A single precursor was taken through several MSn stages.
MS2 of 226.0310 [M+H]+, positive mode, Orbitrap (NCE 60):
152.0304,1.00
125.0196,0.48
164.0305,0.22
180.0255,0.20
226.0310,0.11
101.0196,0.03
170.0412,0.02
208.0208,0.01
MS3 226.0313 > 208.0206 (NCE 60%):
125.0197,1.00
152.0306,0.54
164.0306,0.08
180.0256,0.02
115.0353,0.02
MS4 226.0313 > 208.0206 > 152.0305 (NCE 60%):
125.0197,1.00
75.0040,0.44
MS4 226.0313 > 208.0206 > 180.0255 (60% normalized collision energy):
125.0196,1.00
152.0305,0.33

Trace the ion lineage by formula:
C10H6F2NO3+ -(H2O)-> C10H4F2NO2+ -(C2O2)-> C8H4F2N+
C10H6F2NO3+ -(H2O)-> C10H4F2NO2+ -(CO)-> C9H4F2NO+
{"formula": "C10H5F2NO3", "smiles": "O=C(O)c1c[nH]c2cc(F)c(F)cc2c1=O"}
